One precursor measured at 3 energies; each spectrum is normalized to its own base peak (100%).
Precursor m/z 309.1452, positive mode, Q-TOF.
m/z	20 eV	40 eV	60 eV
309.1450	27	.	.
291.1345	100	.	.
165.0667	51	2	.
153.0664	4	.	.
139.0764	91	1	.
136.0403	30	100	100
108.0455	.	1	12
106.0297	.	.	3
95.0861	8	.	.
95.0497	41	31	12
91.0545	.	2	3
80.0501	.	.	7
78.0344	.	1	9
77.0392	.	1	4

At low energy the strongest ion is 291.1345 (C15H19N2O4+), but at high energy 136.0403 (C7H6NO2+) outgrows it.
Ion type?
[M+H]+
Determine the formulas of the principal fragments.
291.1345 C15H19N2O4+, 165.0667 C8H9N2O2+, 139.0764 C8H11O2+, 136.0403 C7H6NO2+, 108.0455 C6H6NO+, 95.0497 C6H7O+
Which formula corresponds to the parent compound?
C15H20N2O5
What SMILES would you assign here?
Cn1cccc(C(=O)NCC(C(=O)O)C2CCOCC2)c1=O
Name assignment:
3-[(1-methyl-2-oxo-1,2-dihydropyridin-3-yl)formamido]-2-(oxan-4-yl)propanoic acid
